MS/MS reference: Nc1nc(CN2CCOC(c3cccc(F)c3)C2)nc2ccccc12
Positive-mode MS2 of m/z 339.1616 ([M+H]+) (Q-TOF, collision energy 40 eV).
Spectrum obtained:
**Mid** 129.0449, 150.0722, 278.1094
**High** 146.0716, 158.0720, 159.0795, 194.0983, 201.1143
CCS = 180.2
